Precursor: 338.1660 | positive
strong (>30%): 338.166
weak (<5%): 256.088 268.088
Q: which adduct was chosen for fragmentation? [M+H]+. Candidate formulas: C12H21F6N3O (-0.5 ppm), C20H20FN3O (-0.9 ppm), C12H22ClF2N7 (-1.8 ppm), C16H29Cl2NO2 (+3.5 ppm); 19 CHNOPSFCl formulas within 5 ppm. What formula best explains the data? C20H20FN3O. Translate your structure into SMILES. C1CCN(c2ccc(NC(=O)c3ccc(C#N)cc3F)cc2)C(C)C1. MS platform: Orbitrap ID-X. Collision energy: NCE 20.
